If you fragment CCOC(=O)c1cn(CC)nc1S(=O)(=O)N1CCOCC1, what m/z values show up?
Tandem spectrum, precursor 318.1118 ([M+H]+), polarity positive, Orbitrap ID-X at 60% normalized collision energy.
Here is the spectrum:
**> 30 %** 85.0519 [C4H7NO+]
**5–30 %** 56.0492 [C3H6N+] / 57.0570 [C3H7N+] / 70.0284 [C3H4NO+] / 126.9958 [C4H3N2OS+] / 155.0273
**≤ 5 %** 72.0440 [C3H6NO+] / 84.0440 [C4H6NO+] / 100.0390 / 127.0322
